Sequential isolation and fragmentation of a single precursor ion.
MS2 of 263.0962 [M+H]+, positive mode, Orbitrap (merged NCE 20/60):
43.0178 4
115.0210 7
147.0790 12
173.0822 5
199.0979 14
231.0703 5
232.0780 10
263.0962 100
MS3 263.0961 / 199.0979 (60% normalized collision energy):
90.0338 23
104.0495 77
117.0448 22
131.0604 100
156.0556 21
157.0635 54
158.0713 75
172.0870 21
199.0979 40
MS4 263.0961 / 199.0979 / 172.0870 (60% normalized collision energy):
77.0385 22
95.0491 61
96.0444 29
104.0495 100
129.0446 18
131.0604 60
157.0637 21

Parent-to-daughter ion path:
C12H15N4OS+, minus CH4OS gives C11H11N4+, minus CHN gives C10H10N3+
Deduce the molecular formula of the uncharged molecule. C12H14N4OS
Title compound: Thiochrome
Q: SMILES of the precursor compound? CC1=C(CCO)SC2=Nc3nc(C)ncc3CN21
